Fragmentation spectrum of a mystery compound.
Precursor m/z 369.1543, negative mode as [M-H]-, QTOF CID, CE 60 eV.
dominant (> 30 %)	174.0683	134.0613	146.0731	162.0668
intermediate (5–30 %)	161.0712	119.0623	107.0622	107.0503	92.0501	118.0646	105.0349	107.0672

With [M-H]- as the ion type, we get M = 369.1543 + 1.0073 = 370.1616.
10 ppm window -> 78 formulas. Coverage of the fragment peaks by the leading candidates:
C17H21F3N4O2 -0.2 ppm, 100%
C15H18N10O2 +0.4 ppm, 100%
C15H26N6OS2 +1.7 ppm, 100%
C14H22N6O6 +4.0 ppm, 100%
The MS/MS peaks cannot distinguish C17H21F3N4O2 from C15H18N10O2. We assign C17H21F3N4O2 (-0.2 ppm error, RDBE 8).
So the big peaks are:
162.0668 C8H8N3O-, loss of C9H12F3NO
161.0712 C9H9N2O-, loss of C8H11F3N2O
118.0646 C8H8N-, loss of C9H12F3N3O2
107.0503 C7H7O-, loss of C10H13F3N4O
92.0501 C6H6N-, loss of C11H14F3N3O2
With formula C17H21F3N4O2, the structure that explains the spectrum is Cc1nc2cc(O)nn2c(C)c1CCC(=O)N1CC(C)(CC(F)(F)F)C1.
